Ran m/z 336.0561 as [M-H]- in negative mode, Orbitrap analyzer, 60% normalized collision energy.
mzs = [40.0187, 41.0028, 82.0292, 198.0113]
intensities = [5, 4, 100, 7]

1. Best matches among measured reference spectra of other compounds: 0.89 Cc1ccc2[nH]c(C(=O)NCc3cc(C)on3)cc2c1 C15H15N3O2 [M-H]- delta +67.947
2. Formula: C15H13ClFN3O3
3. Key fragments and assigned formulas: 82.0292 C4H4NO-, 41.0028 C2HO-, 40.0187 C2H2N-
4. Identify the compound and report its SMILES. Cc1cc(C(=O)N2CC(C(=O)Nc3ccc(F)c(Cl)c3)C2)no1
